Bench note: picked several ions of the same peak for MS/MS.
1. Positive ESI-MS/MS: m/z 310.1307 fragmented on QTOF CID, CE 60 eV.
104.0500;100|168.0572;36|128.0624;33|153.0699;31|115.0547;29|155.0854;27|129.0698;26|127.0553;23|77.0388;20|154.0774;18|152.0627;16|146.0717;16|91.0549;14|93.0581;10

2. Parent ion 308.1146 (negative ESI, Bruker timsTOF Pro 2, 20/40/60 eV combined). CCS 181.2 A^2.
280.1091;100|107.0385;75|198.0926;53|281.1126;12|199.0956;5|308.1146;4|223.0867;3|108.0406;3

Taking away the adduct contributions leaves 309.1234 from 310.1307 as [M+H]+, 309.1219 from 308.1146 as [M-H]-.
formula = C16H15N5O2
fragments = from the [M-H]- precursor, 198.0926 C13H12NO-
smiles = C(=O)(Cn1cnnn1)Nc1ccc(Oc2cccc(C)c2)cc1
name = N-[4-(3-methylphenoxy)phenyl]-2-(1H-1,2,3,4-tetrazol-1-yl)acetamide
